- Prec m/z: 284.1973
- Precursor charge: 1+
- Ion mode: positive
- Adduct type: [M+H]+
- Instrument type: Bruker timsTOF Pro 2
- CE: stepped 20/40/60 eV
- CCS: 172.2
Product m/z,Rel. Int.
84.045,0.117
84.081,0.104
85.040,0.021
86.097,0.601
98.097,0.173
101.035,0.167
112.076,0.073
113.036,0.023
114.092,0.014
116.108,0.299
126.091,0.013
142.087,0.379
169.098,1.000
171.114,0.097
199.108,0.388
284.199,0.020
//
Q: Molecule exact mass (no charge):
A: 283.1896
Q: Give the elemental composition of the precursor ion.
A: C14H26N3O3+
Q: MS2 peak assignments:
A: 199.108 C9H15N2O3+; 169.098 C8H13N2O2+; 86.097 C5H12N+
Q: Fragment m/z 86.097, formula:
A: C5H12N+
Q: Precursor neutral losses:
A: C5H11N (piperidine) to 199.108
Q: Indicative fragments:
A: 84.081 = tetrahydropyridinium (piperidine type)
Q: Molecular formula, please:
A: C14H25N3O3
Q: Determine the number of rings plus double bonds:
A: 4
Q: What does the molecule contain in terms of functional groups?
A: amide; urea; piperidine; morpholine
Q: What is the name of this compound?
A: 2,6-dimethyl-N-[2-oxo-2-(piperidin-1-yl)ethyl]morpholine-4-carboxamide
Q: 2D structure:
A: CC1CN(C(=O)NCC(=O)N2CCCCC2)CC(C)O1
